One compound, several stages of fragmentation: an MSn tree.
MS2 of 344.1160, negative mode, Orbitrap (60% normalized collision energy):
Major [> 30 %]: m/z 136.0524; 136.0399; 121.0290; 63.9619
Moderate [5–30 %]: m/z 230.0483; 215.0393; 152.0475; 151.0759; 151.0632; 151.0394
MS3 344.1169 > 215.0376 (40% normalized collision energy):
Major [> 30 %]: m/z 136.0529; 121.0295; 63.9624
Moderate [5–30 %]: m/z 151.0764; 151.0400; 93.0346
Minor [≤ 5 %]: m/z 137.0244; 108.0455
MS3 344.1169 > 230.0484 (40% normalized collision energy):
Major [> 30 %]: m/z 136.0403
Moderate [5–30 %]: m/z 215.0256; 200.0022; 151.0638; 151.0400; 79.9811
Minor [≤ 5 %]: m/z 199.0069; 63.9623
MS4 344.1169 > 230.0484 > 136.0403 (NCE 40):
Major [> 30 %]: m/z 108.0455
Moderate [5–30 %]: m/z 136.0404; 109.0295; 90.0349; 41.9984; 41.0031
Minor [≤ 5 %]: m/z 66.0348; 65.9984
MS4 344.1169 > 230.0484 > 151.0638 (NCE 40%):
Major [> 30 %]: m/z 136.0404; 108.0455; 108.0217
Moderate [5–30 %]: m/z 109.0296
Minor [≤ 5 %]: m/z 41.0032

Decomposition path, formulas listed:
C15H22NO6S- -(C6H11NO2)-> C9H11O4S-
C15H22NO6S- -(C6H10O2)-> C9H12NO4S-
adduct	[M-H]-
formula	C15H23NO6S
smiles	COc1cc(C)c(S(=O)(=O)NC(C(=O)O)C(C)(C)C)cc1OC
